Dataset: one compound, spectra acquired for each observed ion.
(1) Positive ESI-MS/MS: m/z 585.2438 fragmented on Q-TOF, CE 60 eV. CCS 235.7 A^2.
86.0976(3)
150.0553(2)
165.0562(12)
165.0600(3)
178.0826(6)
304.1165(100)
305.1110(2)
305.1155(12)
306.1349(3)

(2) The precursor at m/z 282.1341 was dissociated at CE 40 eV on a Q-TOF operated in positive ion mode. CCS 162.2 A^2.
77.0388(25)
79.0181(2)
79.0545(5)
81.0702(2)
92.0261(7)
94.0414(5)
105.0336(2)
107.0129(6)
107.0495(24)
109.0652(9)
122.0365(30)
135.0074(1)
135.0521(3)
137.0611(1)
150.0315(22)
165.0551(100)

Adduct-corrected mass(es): 281.1273 from 585.2438 as [2M+Na]+; 281.1268 from 282.1341 as [M+H]+.
Formula: C14H19NO5
Fragments: from the [M+H]+ precursor, 165.0551 C9H9O3+, 150.0315 C8H6O3+, 122.0365 C7H6O2+, 107.0495 C7H7O+, 77.0388 C6H5+
Smiles: COC(=O)C(C)(C)NC(=O)c1cc(OC)ccc1OC
